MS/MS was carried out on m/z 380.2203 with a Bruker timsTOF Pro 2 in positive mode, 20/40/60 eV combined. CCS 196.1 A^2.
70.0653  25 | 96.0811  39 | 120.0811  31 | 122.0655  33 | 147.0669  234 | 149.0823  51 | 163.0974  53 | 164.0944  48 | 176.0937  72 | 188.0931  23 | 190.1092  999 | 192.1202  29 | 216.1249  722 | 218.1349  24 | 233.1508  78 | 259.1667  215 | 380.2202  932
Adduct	[M+H]+
Neutral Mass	379.2121
Formula	C20H25N7O
Rdbe	12
Groups	amide, tertiary amine, benzene ring, piperazine, pyrazole, pyrimidine
Smiles	Cc1nc(N2CCN(C(C)C(=O)Nc3ccccc3)CC2)c2cnn(C)c2n1
Name	2-(4-{1,6-dimethyl-1H-pyrazolo[3,4-d]pyrimidin-4-yl}piperazin-1-yl)-N-phenylpropanamide
